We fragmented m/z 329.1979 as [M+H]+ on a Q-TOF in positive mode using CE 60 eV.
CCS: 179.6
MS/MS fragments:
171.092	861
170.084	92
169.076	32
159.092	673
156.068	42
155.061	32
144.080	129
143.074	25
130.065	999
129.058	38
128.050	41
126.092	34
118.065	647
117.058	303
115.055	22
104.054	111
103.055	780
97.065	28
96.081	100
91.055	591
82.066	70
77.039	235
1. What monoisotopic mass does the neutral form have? 328.1899
2. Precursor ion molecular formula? C18H25N4O2+
3. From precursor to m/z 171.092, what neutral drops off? C7H14N2O2
4. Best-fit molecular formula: C18H24N4O2
5. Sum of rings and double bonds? 9
6. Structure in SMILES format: Cc1ncc(CNCC2(C(N)=O)CCOCC2)n1-c1ccccc1
